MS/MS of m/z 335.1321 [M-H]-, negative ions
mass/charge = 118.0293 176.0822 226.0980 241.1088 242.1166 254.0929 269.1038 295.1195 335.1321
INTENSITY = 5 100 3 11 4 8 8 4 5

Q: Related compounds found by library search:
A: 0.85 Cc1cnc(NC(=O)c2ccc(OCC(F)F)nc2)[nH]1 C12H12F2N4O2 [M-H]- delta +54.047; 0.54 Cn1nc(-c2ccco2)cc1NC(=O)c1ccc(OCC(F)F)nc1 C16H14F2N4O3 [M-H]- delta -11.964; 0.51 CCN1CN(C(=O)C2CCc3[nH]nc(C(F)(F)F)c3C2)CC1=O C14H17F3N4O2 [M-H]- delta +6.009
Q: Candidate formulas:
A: C8H22F2N6O4S (+0.7 ppm), C16H18F2N4O2 (-1.2 ppm), C13H25ClN4O2S (+2.1 ppm), C13H19F3N4O3 (-4.6 ppm); 30 CHNOPSFCl formulas within 5 ppm
Q: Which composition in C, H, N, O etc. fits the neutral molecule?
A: C16H18F2N4O2
Q: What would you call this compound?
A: N-(5-cyclopentyl-1H-pyrazol-3-yl)-6-(2,2-difluoroethoxy)pyridine-3-carboxamide
Q: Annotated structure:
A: O=C(Nc1cc(C2CCCC2)[nH]n1)c1ccc(OCC(F)F)nc1
Q: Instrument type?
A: Orbitrap ID-X
Q: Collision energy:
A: NCE 45
